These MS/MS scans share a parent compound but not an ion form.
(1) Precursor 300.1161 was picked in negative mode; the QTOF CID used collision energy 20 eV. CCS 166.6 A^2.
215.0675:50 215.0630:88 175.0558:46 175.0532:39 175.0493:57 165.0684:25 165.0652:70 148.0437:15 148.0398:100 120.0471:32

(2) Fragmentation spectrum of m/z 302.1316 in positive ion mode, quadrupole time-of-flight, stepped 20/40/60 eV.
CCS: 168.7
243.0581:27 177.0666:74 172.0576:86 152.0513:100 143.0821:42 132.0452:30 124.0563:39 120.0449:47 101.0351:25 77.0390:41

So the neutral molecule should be 301.1234 from 300.1161 as [M-H]-, 301.1243 from 302.1316 as [M+H]+.
formula	C13H17F2N3O3
fragments	from the [M+H]+ precursor, 243.0581 C10H9F2N2O3+, 172.0576 C8H8F2NO+, 143.0821 C6H11N2O2+, 120.0449 C7H6NO+, 77.0390 C6H5+
smiles	CC(C)NC(=O)NC(=O)CNc1ccccc1OC(F)F
